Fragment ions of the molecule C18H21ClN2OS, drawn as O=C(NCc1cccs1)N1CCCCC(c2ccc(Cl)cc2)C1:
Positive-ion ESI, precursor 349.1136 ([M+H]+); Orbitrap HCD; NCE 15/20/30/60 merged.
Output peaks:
<msms>
<p mz="70.0650" abundance="0.045"/>
<p mz="84.0806" abundance="0.032"/>
<p mz="97.0105" abundance="0.187"/>
<p mz="98.0599" abundance="0.041"/>
<p mz="125.0152" abundance="0.289"/>
<p mz="151.0308" abundance="0.055"/>
<p mz="165.0466" abundance="0.020"/>
<p mz="183.1043" abundance="0.050"/>
<p mz="208.0889" abundance="0.031"/>
<p mz="218.0732" abundance="0.054"/>
<p mz="236.0839" abundance="1.000"/>
<p mz="265.1103" abundance="0.138"/>
<p mz="349.1130" abundance="0.148"/>
</msms>
